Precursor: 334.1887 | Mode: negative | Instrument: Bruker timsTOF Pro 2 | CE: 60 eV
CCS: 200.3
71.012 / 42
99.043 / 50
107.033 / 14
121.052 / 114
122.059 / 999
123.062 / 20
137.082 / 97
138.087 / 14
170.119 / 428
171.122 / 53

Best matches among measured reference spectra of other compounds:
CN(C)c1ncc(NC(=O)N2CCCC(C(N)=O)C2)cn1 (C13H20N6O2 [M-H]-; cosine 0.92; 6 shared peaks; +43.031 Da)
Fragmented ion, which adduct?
[M-H]-
Q: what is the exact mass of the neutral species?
335.1957
Formula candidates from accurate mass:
C16H25N5O3 (+0.7 ppm), C14H27F2N5S (+1.4 ppm), C13H26FN5O4 (-2.7 ppm), C10H26N9O2P (+3.8 ppm), C15H30ClN3O3 (-4.8 ppm); 16 CHNOPSFCl formulas within 10 ppm
Molecular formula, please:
C16H25N5O3
Parent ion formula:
C16H24N5O3-
What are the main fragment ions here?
170.119 C9H16NO2-; 137.082 C6H9N4-; 122.059 C7H8NO-; 121.052 C5H5N4-; 99.043 C5H7O2-; 71.012 C3H3O2-
Enter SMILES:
CC(NC(=O)Nc1cnc(N(C)C)nc1)C1CC(C(=O)O)C1(C)C
